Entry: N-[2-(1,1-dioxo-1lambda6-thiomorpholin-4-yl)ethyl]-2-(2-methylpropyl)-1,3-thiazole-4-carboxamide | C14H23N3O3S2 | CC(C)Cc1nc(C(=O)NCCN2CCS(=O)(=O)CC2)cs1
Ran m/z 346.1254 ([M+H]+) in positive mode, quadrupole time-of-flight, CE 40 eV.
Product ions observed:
(162.059,5)
(167.064,44)
(168.048,44)
(170.044,2)
(211.091,100)
(213.087,5)
Collision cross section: 188.7
